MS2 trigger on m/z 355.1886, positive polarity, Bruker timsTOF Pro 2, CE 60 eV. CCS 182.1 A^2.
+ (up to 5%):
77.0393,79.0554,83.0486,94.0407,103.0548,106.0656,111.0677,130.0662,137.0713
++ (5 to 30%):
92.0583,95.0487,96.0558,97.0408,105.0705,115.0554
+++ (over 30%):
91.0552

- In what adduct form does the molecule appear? [M+H]+
- Neutral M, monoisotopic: 354.1804
- Determine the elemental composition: C18H22N6O2
- How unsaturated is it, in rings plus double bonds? 11
- Contained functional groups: amide; benzene ring
- Output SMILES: c1(Cn2cc(C(=O)NCC(C)(C)Cc3ccccc3)nn2)noc(C)n1
